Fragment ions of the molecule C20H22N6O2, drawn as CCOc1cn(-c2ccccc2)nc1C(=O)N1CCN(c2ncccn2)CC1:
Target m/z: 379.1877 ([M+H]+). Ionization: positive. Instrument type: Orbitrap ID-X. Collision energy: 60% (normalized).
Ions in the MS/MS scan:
56.0493	15
95.0488	18
104.0492	79
160.0755	16
187.0500	53
187.0864	18
197.0708	100
205.0608	54
